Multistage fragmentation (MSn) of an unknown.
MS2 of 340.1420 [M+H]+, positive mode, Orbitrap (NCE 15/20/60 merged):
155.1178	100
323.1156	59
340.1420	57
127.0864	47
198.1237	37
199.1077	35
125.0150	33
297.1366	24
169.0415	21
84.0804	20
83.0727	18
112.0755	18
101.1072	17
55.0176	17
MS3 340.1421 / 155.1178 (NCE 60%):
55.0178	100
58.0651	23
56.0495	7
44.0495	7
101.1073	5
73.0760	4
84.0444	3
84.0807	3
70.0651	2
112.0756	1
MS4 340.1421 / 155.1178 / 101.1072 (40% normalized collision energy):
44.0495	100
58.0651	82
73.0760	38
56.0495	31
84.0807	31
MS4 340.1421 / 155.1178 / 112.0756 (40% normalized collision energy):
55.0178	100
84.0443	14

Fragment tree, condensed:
C16H23ClN3O3+, minus C8H8ClNO2 gives C8H15N2O+, minus C3H2O gives C5H13N2+
C16H23ClN3O3+, minus C8H8ClNO2 gives C8H15N2O+, minus C2H5N gives C6H10NO+
FORMULA	C16H22ClN3O3
SMILES	Cc1cc(Cl)ccc1OC(C)C(=O)N1CCCN(C(N)=O)CC1
